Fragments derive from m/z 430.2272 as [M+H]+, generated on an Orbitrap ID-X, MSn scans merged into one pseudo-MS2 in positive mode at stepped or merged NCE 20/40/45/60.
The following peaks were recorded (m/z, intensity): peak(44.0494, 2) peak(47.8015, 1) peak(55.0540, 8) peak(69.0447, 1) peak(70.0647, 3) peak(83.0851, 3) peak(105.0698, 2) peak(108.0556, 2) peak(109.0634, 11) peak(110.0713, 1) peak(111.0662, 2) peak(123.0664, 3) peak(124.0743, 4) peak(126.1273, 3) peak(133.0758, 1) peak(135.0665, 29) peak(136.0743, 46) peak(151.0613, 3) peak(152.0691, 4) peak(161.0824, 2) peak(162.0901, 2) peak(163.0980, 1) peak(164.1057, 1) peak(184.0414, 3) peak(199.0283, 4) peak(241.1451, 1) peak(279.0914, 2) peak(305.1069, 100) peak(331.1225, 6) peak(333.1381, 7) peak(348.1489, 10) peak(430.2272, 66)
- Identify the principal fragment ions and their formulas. 305.1069 C14H17N4O2S+; 136.0743 C6H8N4+; 135.0665 C6H7N4+
- Write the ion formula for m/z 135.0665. C6H7N4+
- What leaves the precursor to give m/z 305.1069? C8H15N
- Which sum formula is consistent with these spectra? C22H31N5O2S
- Structure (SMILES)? n1cc(S(=O)(=O)c2ccc(C)c(C)c2)c(N)nc1N1CCN(C2CCCCC2)CC1
- What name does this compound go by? 2-(4-CYCLOHEXYLPIPERAZIN-1-YL)-5-(3,4-DIMETHYLBENZENESULFONYL)PYRIMIDIN-4-AMINE
